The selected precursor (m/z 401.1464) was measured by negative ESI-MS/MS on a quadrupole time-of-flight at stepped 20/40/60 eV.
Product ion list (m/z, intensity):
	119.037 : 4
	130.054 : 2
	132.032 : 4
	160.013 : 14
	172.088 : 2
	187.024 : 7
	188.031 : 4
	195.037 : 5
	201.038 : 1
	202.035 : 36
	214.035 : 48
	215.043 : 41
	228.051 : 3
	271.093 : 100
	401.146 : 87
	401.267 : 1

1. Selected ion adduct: [M-H]-
2. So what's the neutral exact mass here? 402.1528
3. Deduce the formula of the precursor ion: C18H16F3N8-
4. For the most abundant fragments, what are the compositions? 271.093 C10H10F3N6-; 228.051 C8H5F3N5-; 214.035 C7H3F3N5-; 202.035 C6H3F3N5-; 187.024 C6H2F3N4-; 132.032 C5H2N5-; 119.037 C5H3N4-
5. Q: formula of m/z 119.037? C5H3N4-
6. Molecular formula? C18H17F3N8
7. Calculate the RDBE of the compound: 13
8. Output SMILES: FC(F)(F)c1cc(N2CCN(Cc3nc4ccccc4[nH]3)CC2)n2ncnc2n1
9. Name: 2-({4-[5-(trifluoromethyl)-[1,2,4]triazolo[1,5-a]pyrimidin-7-yl]piperazin-1-yl}methyl)-1H-1,3-benzodiazole
